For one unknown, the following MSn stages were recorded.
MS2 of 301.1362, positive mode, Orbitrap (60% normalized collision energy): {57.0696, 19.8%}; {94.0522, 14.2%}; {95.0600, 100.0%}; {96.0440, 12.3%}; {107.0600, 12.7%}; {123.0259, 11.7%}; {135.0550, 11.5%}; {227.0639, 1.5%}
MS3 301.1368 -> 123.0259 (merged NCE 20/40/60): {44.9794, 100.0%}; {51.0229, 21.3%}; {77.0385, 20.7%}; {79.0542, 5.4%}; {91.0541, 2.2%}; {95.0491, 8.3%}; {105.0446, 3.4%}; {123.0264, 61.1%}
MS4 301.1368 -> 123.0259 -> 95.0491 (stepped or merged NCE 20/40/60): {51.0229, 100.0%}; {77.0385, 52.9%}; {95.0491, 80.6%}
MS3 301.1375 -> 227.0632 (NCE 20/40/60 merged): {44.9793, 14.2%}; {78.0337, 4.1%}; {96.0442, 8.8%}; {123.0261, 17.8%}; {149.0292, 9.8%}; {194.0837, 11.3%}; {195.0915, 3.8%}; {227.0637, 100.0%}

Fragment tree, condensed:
C17H21N2OS+ -(C10H14N2O)-> C7H7S+
C17H21N2OS+ -(C4H10O)-> C13H11N2S+
adduct: [M+H]+
formula: C17H20N2OS
smiles: CC(C)(C)c1ccc(SCC(=O)Nc2ccccn2)cc1
name: 2-[(4-tert-butylphenyl)sulfanyl]-N-(pyridin-2-yl)acetamide
